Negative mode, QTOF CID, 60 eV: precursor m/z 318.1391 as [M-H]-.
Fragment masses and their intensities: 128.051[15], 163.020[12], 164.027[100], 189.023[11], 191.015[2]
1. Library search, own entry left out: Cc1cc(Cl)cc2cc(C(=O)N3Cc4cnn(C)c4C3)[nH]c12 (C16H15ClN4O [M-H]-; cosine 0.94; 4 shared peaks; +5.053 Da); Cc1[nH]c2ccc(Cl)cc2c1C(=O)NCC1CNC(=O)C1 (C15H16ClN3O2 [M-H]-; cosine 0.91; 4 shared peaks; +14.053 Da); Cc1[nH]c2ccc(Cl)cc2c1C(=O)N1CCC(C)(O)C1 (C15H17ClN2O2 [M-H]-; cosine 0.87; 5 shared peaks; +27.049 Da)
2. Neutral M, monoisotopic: 319.1451
3. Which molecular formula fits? C17H22ClN3O
4. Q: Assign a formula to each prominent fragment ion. 189.023 C10H6ClN2-, 164.027 C9H7ClN-, 128.051 C9H6N-
5. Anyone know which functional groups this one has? amide, secondary amine, benzene ring, indole, piperidine, aryl chloride
6. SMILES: Cc1[nH]c2ccc(Cl)cc2c1C(=O)NCC1(C)CCCNC1
